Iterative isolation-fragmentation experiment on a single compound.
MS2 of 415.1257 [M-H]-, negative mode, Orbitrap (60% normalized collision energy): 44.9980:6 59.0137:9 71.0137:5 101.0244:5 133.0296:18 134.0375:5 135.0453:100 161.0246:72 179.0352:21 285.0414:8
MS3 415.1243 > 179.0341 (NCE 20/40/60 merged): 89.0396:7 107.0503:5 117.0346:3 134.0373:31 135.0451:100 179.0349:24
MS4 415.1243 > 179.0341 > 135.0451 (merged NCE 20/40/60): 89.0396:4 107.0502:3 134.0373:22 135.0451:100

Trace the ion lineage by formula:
C18H23O11- -(C9H16O7)-> C9H7O4- -(CO2)-> C8H7O2-
FORMULA: C18H24O11
CLASS: Glycerolipids
SMILES: O=C(C=Cc1ccc(O)c(O)c1)OCC(O)COC1OC(CO)C(O)C(O)C1O
NAME: Regaloside C
MAIN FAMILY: Liliaceae
